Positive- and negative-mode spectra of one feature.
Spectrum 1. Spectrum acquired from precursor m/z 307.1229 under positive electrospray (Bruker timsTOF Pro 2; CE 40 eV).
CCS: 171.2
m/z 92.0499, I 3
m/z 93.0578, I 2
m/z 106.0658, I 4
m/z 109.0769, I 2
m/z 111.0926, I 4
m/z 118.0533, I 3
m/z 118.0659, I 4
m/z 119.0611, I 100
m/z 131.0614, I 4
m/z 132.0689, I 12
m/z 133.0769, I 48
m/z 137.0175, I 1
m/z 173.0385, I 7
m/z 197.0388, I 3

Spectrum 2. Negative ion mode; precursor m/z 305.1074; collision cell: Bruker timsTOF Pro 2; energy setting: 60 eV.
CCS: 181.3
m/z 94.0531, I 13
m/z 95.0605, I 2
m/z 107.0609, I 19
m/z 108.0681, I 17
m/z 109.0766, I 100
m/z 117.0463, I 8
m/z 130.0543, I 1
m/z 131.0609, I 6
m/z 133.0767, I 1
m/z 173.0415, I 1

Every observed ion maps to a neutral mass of 306.1156 from 307.1229 as [M+H]+; 306.1147 from 305.1074 as [M-H]-.
1. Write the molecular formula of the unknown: C14H18N4O2S
2. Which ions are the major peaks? from the [M+H]+ precursor, 133.0769 C8H9N2+; 132.0689 C8H8N2+; 119.0611 C7H7N2+; 118.0659 C8H8N+; 111.0926 C6H11N2+
3. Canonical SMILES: Cc1nn(C)c(C)c1S(=O)(=O)Nc1cccnc1C1CC1
